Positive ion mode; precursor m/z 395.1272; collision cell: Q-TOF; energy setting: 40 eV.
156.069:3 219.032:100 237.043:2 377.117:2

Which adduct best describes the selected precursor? [M+H]+. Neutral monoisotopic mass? 394.1197. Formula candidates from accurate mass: C17H28FO3PS2 (-0.6 ppm), C21H19ClN4O2 (+0.7 ppm), C16H19ClF4N4O (+4.0 ppm), C17H23N4O3PS (-7.4 ppm); 174 CHNOPSFCl formulas within 10 ppm. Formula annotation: C21H19ClN4O2. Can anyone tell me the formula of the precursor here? C21H20ClN4O2+. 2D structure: Cc1cc(C(=O)Nc2ccc3c(c2)C(=O)N(C)CC3)nn1-c1cccc(Cl)c1.
